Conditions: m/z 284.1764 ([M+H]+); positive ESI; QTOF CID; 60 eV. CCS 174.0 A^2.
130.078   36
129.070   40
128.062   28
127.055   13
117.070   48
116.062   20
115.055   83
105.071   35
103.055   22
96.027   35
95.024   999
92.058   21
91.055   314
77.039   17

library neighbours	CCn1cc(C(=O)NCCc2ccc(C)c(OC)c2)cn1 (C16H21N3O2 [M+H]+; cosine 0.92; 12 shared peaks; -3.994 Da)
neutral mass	283.1685
formula	C17H21N3O
groups	amide; benzene ring; pyrazole
smiles	CCn1nccc1C(=O)N1CC(CC)(c2ccccc2)C1
